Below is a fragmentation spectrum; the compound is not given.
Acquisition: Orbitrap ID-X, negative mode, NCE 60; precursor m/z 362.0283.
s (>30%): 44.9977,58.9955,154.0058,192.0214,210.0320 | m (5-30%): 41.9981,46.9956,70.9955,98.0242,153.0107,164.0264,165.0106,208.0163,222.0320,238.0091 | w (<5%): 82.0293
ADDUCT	[M+HCOO]-
DIAGNOSTIC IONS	41.9981 = cyanate
FORMULA	C13H16ClNO2S2
SMILES	O=C(NCC1(O)CSCCSC1)c1cccc(Cl)c1
